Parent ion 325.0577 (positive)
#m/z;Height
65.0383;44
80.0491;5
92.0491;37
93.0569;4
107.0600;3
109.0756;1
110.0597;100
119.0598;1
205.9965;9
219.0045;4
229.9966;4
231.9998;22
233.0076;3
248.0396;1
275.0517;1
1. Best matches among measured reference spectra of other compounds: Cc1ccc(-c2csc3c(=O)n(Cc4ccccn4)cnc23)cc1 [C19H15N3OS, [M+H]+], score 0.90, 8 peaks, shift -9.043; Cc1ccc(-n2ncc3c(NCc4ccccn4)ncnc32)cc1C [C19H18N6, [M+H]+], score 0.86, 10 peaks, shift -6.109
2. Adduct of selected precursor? [M+H]+
3. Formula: C16H12N4S2
4. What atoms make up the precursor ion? C16H13N4S2+
5. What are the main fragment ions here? 231.9998 C10H6N3S2+; 92.0491 C6H6N+; 80.0491 C5H6N+
6. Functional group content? pyridine, thiophene, pyrimidine
7. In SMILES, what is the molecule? c1ccc(CNc2ncnc3scc(-c4cccs4)c23)nc1
8. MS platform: Orbitrap ID-X
9. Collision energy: NCE 60
